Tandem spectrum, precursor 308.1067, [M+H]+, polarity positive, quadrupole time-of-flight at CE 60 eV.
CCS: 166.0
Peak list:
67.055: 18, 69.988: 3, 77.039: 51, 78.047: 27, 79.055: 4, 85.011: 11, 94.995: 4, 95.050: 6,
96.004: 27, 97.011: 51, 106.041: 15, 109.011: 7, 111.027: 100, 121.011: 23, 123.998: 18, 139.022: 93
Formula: C14H17N3O3S
Smiles: c1(C(=O)NC2(c3ncon3)CCOCC2)sccc1CC
